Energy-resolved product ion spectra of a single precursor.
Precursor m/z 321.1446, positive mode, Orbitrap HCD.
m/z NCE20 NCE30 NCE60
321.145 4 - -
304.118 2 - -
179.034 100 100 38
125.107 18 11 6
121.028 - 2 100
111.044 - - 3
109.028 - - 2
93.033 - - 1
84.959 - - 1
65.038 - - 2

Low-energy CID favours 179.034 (C9H7O4+), whereas high-energy CID favours 121.028 (C7H5O2+).
{"adduct": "[M+H]+", "formula": "C16H20N2O5", "smiles": "C(=O)(NC1CCCC(C(N)=O)C1)c1ccc(OCC(=O)O)cc1"}
